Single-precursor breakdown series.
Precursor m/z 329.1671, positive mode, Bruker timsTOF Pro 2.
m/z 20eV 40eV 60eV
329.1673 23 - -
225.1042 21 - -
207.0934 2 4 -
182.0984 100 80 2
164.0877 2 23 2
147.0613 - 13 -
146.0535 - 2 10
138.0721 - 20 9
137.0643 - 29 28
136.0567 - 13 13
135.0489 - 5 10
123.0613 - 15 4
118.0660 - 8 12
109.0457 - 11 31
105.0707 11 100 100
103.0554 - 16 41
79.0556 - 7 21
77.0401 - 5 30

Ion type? [M+H]+. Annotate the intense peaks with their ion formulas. 225.1042 C11H14FN2O2+; 182.0984 C10H13FNO+; 164.0877 C10H11FN+; 147.0613 C10H8F+; 146.0535 C10H7F+; 138.0721 C8H9FN+; 137.0643 C8H8FN+; 136.0567 C8H7FN+. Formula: C19H21FN2O2. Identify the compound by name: 2-(4-fluorophenyl)-N-(1-phenylethyl)morpholine-4-carboxamide. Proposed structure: CC(NC(=O)N1CCOC(c2ccc(F)cc2)C1)c1ccccc1.
